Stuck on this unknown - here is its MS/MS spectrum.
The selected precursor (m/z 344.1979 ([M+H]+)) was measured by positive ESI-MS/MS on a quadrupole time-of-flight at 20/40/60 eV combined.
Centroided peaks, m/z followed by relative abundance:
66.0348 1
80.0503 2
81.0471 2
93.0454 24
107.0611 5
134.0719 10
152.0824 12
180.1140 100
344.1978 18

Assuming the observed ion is [M+H]+, M is 344.1979 - 1.0073 = 343.1906 Da.
Candidates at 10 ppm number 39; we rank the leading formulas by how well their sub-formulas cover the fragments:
C16H26FN3O4 -0.3 ppm, 100%
C12H25N9OS +1.0 ppm, 100%
C17H30NO4P -1.8 ppm, 100%
C19H25N3O3 +3.0 ppm, 99%
Parsimony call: C19H25N3O3 (+3.0 ppm, RDBE 9) beats C16H26FN3O4, which covers the fragments equally but needs more heteroatom kinds.
Fragment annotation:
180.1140 C9H14N3O+, loss of C10H12O2
152.0824 C7H10N3O+, loss of C12H16O2
134.0719 C7H8N3+, loss of C12H18O3
107.0611 C6H7N2+, loss of C13H19NO3
93.0454 C5H5N2+, loss of C14H21NO3
Here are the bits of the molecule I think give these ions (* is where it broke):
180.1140 *CN(*)c1cc(C)nc(COCC)n1
107.0611 *Cc1nc(*)cc(C)n1
93.0454 *c1cc(C)nc(*)n1
Assigned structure CCOCc1nc(C)cc(N2CC3(CCOCC3)C2c2ccco2)n1; molecular formula C19H25N3O3.
